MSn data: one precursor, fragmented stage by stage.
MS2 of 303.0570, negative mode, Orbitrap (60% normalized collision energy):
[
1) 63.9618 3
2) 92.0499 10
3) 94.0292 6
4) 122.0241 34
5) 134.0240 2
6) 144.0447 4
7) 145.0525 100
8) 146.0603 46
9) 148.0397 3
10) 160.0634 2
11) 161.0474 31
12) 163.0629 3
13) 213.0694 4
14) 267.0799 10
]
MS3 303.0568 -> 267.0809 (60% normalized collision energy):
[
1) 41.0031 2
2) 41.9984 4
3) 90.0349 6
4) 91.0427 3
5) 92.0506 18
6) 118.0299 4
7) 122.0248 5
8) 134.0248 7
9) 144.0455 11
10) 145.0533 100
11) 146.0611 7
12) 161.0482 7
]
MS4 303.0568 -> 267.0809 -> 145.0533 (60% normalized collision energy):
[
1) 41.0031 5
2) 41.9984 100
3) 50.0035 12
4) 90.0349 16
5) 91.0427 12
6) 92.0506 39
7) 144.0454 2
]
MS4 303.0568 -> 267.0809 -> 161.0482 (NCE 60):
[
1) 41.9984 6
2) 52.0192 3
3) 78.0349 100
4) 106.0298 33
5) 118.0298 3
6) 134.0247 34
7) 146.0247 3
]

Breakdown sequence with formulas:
C12H16ClN2O3S- -(ClH)-> C12H15N2O3S- -(C3H8NO2S)-> C9H7NO-
Ion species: [M-H]-. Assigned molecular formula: C12H17ClN2O3S. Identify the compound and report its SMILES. CC(C)NS(=O)(=O)c1ccc(NC(=O)C(C)Cl)cc1.
